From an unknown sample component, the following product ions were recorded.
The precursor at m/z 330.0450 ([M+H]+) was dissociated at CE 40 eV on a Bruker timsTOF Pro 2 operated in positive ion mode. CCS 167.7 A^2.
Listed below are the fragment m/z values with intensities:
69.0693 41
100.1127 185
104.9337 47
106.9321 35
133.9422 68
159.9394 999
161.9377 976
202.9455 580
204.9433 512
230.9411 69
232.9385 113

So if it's [M+H]+, the molecule itself is 330.0450 - 1.0073 = 329.0377 Da.
Elemental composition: C12H16BrN3O3, +0.7 ppm, RDBE 6.
Here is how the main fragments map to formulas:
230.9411 C6H4BrN2O3+, loss of C6H13N
202.9455 C5H4BrN2O2+, loss of C7H13NO
100.1127 C6H14N+, loss of C6H3BrN2O3
69.0693 C5H9+, loss of C7H8BrN3O3
The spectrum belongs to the C12H16BrN3O3 compound CN(C(=O)Cn1cc(Br)c(=O)[nH]c1=O)C1CCCC1.
